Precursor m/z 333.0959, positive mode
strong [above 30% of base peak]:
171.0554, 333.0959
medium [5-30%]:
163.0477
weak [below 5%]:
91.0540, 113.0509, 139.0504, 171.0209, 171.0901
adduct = [M+H]+
candidate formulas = C16H11F3N4O (+0.4 ppm), C11H25O5PS2 (+1.6 ppm), C13H12F4N4O2 (-3.1 ppm), C8H18F2N6O2S2 (-4.4 ppm), C14H16F3N2O2P (-4.6 ppm); 42 CHNOPSFCl formulas within 5 ppm
formula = C16H11F3N4O
smiles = Cc1nc(C(=O)Nc2cccc3ncccc23)cc(C(F)(F)F)n1
instrument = Orbitrap ID-X
collision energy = stepped or merged NCE 20/45/60
